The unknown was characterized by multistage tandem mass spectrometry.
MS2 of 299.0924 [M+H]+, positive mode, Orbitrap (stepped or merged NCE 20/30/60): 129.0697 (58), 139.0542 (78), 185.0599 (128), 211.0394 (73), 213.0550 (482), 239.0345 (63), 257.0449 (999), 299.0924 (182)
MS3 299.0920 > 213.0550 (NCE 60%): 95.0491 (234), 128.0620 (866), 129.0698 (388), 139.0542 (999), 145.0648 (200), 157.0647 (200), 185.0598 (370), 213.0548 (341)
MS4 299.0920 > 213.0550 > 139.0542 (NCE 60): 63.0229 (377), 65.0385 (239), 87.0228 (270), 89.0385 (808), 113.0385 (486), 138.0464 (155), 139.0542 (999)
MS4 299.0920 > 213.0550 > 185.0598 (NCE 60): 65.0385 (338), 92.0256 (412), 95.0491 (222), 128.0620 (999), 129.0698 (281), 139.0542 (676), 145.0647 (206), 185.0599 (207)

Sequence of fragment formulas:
C17H15O5+ -(C4H6O2)-> C13H9O3+ -(CO)-> C12H9O2+
Q: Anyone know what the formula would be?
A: C17H14O5
Q: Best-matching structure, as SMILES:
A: CC(C)Oc1ccc2c(=O)c3cc(C(=O)O)ccc3oc2c1
